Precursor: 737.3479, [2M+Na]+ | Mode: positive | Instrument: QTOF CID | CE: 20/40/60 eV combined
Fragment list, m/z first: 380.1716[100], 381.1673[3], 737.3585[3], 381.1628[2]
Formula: C18H23N5O3
Smiles: CCOc1cc(C(=O)N2CC(c3nc(C4CC4)n[nH]3)C(C3CC3)C2)on1
